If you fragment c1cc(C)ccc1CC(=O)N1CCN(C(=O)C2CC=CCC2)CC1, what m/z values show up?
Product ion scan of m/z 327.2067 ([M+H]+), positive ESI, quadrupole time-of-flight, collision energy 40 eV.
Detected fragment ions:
105.0707 100
87.0927 98
81.0711 58
79.0555 16
219.1500 14
195.1500 5
176.1078 5
77.0397 5
103.0550 4
152.1072 3
113.0717 3
